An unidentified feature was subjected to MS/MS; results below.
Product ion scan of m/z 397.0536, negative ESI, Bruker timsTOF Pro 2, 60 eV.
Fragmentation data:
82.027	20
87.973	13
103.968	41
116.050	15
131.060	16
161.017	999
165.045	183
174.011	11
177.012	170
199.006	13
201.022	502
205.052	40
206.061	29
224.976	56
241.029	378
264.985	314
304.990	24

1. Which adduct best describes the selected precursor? [M-H]-
2. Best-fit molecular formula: C19H15ClN4O2S
3. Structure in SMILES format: O=S(=O)(Nc1nncn1Cc1ccccc1)c1ccc(Cl)c2ccccc12
4. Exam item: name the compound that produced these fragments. N-(4-benzyl-4H-1,2,4-triazol-3-yl)-4-chloronaphthalene-1-sulfonamide
